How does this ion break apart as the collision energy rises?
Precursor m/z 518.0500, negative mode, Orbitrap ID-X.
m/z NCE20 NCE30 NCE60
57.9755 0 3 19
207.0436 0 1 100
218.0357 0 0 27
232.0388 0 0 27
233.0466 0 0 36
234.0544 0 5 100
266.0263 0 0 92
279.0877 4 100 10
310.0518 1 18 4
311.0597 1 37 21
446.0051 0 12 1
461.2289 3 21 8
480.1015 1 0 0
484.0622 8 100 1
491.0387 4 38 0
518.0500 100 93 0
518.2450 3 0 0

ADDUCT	[M-H]-
FRAGMENTS	491.0387 C24H16ClN4O2S2-; 279.0877 C15H11N4O2-; 218.0357 C13H4N3O-
FORMULA	C25H18ClN5O2S2
CLASS	Phenylpyridines
SMILES	c1cc(-c2nc(CSc3nc(N)c(C#N)c(-c4ccc(OCCO)cc4)c3C#N)cs2)ccc1Cl
NAME	Capadenoson
